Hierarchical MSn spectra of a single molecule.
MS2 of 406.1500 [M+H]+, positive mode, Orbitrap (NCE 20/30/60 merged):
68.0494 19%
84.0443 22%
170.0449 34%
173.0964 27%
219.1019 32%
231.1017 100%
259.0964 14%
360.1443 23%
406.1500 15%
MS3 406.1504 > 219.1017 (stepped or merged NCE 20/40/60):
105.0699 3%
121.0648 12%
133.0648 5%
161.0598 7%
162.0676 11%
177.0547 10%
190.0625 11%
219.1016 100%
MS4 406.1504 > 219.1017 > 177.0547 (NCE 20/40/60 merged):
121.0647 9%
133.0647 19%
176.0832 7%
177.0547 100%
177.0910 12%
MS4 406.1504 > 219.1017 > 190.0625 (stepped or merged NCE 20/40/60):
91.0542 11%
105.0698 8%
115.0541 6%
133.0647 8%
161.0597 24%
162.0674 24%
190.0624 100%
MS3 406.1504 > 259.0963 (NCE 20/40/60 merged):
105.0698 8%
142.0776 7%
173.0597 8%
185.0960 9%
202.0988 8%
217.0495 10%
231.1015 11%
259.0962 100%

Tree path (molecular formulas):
C20H24NO8+ -(C7H9NO5)-> C13H15O3+ -(C3H6)-> C10H9O3+
C20H24NO8+ -(C7H9NO5)-> C13H15O3+ -(C2H5)-> C11H10O3+
C20H24NO8+ -(C5H9NO4)-> C15H15O4+
{"formula": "C20H23NO8", "smiles": "c1(OCC(=O)NC(CCC(=O)O)C(=O)O)ccc2c(CCC)cc(=O)oc2c1C", "name": "EiM07-16914"}
